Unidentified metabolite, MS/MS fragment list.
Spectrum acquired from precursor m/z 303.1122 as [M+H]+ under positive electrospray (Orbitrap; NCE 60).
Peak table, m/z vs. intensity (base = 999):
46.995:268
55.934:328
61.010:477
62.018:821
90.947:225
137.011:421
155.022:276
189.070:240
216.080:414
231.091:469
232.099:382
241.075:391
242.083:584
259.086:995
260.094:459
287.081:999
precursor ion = C19H15N2O2+
formula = C19H14N2O2
rdbe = 14
groups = methoxy, nitrile, benzene ring, pyridine, furan
smiles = COc1nc2c(c(-c3ccco3)c1C#N)CCc1ccccc1-2
